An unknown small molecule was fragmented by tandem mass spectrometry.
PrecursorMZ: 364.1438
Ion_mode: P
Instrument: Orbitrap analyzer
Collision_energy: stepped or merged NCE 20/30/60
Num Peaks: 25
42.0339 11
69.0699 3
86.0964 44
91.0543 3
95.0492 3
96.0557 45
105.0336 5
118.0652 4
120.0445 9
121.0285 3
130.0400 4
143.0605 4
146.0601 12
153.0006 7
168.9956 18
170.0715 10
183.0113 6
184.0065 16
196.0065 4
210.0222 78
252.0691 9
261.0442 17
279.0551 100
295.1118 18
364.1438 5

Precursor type [M+H]+; M(neutral) = 364.1438 - 1.0073 = 363.1365 Da.
The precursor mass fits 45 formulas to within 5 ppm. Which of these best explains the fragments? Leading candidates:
C16H21N5O3S 0.0 ppm, 100%
C14H15F2N9O -0.7 ppm, 93%
C16H19ClFN7 -2.5 ppm, 93%
The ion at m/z 168.9956 discriminates the candidates: C16H21N5O3S gives C7H5O3S+, while C14H15F2N9O offers no subformula.
Going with C16H21N5O3S here - most fragments fit it, 0.0 ppm off, RDBE 9.
Identify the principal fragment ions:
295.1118 C14H19N2O3S+, loss of C2H3N3
279.0551 C11H11N4O3S+, loss of piperidine (C5H11N)
261.0442 C11H9N4O2S+, loss of C5H13NO
210.0222 C9H8NO3S+, loss of C7H14N4
184.0065 C7H6NO3S+, loss of C9H16N4
168.9956 C7H5O3S+, loss of C9H17N5
146.0601 C9H8NO+, loss of C7H14N4O2S
96.0557 C4H6N3+, loss of C12H16N2O3S
86.0964 C5H12N+, loss of C11H10N4O3S
Everything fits O=C(NCCn1cncn1)c1ccccc1S(=O)(=O)N1CCCCC1, a C16H21N5O3S molecule.
